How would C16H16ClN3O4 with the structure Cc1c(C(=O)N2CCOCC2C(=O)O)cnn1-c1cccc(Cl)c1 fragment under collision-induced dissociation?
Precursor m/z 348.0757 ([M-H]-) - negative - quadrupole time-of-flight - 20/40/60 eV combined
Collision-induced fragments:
M/Z|Height
126.0116|15
153.0677|2
191.0380|100
235.0279|86
304.0854|38
348.0755|24
CCS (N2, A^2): 187.6
